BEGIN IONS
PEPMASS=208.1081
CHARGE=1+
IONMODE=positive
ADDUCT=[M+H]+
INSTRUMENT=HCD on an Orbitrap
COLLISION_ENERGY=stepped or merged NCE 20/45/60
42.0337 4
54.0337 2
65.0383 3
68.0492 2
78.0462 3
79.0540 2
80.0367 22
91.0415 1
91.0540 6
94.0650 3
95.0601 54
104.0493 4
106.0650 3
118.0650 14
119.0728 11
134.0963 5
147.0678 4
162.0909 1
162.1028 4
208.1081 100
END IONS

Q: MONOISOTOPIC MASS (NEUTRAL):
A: 207.1008
Q: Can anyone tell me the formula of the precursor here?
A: C10H14N3O2+
Q: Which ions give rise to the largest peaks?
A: 162.1028 C9H12N3+; 104.0493 C7H6N+; 80.0367 C4H4N2+; 42.0337 C2H4N+
Q: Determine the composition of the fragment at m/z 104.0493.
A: C7H6N+
Q: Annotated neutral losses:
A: CH2O2 (formic acid (or H2O + CO)) to 162.1028
Q: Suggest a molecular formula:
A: C10H13N3O2
Q: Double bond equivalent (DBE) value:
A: 6
Q: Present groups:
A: carboxylic acid, aniline nitrogen
Q: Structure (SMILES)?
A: c1(C2CC2)nnc(C(=O)O)cc1N(C)C
